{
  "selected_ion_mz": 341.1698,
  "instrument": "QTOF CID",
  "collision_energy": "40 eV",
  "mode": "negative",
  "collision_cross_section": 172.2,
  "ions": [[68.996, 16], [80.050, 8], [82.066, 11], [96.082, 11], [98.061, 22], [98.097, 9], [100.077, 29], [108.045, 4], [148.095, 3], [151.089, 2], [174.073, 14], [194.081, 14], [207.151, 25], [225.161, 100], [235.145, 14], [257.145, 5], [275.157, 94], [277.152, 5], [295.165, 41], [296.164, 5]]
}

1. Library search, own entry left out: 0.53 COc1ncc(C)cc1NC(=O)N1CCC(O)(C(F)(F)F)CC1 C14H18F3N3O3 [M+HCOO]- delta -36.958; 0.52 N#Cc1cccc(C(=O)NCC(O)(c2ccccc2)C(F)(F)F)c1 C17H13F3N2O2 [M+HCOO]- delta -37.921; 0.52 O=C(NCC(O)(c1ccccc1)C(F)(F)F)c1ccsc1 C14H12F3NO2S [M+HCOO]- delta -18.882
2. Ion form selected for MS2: [M+HCOO]-
3. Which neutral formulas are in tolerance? C13H23F3N2O2 (+1.5 ppm), C18H26ClF (+3.0 ppm), C10H24N4O6 (+6.8 ppm), C8H24N8O2S (-9.1 ppm); 19 CHNOPSFCl formulas within 10 ppm
4. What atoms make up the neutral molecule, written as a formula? C13H23F3N2O2
5. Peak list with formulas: 295.165 C13H22F3N2O2-, 275.157 C13H21F2N2O2-, 225.161 C12H21N2O2-, 207.151 C12H19N2O-, 100.077 C5H10NO-
6. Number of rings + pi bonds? 2
7. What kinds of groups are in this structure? alcohol, urea, piperidine, trifluoromethyl
8. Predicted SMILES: CC(C)(C)CC(NC(=O)N1CCCC(O)C1)C(F)(F)F
9. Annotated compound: 3-hydroxy-N-(1,1,1-trifluoro-4,4-dimethylpentan-2-yl)piperidine-1-carboxamide
